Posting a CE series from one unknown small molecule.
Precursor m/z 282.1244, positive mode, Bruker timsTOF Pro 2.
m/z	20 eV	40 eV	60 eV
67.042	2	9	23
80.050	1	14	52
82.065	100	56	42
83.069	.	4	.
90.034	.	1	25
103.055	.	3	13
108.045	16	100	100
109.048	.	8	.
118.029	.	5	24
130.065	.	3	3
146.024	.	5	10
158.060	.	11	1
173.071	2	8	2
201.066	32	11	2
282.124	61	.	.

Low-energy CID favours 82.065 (C5H8N+), whereas high-energy CID favours 108.045 (C6H6NO+).
Q: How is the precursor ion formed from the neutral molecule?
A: [M+H]+
Q: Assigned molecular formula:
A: C16H15N3O2
Q: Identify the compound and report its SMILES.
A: Cc1cnc(-c2cccc(NC(=O)c3cccn3C)c2)o1
